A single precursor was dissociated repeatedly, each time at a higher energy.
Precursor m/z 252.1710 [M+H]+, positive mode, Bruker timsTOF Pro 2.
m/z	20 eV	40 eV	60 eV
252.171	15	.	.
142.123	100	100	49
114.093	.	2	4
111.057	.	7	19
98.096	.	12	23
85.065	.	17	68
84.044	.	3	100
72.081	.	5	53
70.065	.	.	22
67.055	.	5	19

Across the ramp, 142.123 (C8H16NO+) is the base peak at the low end and 84.044 (C4H6NO+) at the high end.
Question: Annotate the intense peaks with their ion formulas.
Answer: 142.123 C8H16NO+, 111.057 C5H7N2O+, 98.096 C6H12N+, 85.065 C5H9O+, 84.044 C4H6NO+, 72.081 C4H10N+, 70.065 C4H8N+, 67.055 C5H7+
Question: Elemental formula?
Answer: C13H21N3O2
Question: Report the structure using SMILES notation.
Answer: Cc1cc(O)nc(C(C)N(C)CC2CCCO2)n1
Question: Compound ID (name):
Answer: 6-methyl-2-{1-[methyl({[(2S)-oxolan-2-yl]methyl})amino]ethyl}pyrimidin-4-ol
